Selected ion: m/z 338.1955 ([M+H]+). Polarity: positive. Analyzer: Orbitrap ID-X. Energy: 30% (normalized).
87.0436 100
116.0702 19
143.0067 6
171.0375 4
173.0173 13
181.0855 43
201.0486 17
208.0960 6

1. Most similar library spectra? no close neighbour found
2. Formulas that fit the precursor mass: C16H29F2NO2S (-1.4 ppm), C18H27NO5 (-2.1 ppm), C14H23F4N5 (-2.2 ppm), C11H24FN7O4 (+2.5 ppm); 9 CHNOPSFCl formulas within 5 ppm
3. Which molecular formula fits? C18H27NO5
